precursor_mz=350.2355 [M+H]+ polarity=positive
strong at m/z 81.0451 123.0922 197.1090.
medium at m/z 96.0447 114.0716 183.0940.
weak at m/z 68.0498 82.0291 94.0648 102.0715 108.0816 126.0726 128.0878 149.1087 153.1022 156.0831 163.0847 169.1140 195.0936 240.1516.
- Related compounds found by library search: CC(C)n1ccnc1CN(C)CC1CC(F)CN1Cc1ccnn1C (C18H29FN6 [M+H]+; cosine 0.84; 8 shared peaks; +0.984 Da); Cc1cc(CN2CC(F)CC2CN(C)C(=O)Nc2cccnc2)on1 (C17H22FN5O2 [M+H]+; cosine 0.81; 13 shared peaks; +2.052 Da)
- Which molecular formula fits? C18H28FN5O
- What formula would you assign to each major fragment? 197.1090 C10H14FN2O+; 96.0447 C5H6NO+; 81.0451 C4H5N2+
- RDBE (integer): 7
- Canonical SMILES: C(C)(C)n1ccnc1CN(C)CC1CC(F)CN1Cc1cc(C)no1
- MS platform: Bruker timsTOF Pro 2
- Energy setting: 40 eV
- Collision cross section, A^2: 179.0
